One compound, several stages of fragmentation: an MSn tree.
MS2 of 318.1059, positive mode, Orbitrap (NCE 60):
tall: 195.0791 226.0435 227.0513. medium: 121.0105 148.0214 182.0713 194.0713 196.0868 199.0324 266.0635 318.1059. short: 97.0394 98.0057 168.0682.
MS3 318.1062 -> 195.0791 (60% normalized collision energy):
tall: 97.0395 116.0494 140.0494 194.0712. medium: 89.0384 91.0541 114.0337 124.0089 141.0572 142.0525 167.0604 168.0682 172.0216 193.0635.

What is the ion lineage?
C19H16N3S+ -(C7H7S)-> C12H9N3+
Q: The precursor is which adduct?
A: [M+H]+
Q: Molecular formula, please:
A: C19H15N3S
Q: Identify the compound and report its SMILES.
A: c1cccc(-c2nc3ncccn3c2Sc2ccc(C)cc2)c1
